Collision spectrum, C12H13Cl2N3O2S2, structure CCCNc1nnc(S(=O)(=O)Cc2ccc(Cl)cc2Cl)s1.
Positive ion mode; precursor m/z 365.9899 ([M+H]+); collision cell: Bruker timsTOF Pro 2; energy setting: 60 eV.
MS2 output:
89.039 84
99.000 54
123.000 233
124.007 118
132.961 30
158.977 999
